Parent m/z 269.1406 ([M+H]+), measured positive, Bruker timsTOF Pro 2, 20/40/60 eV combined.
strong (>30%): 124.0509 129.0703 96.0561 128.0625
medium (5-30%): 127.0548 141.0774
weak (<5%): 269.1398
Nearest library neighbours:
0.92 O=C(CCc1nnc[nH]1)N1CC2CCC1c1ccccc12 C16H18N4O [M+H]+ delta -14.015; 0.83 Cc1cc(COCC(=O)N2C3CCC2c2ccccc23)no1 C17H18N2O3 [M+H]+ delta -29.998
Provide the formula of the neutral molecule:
C15H16N4O
Top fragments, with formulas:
129.0703 C10H9+; 124.0509 C5H6N3O+; 96.0561 C4H6N3+
Functional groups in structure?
amide; benzene ring; pyrrolidine
Annotation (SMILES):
O=C(CCc1nnc[nH]1)N1C2CCC1c1ccccc12
Exam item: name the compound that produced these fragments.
1-{11-azatricyclo[6.2.1.0,2,7]undeca-2,4,6-trien-11-yl}-3-(4H-1,2,4-triazol-3-yl)propan-1-one
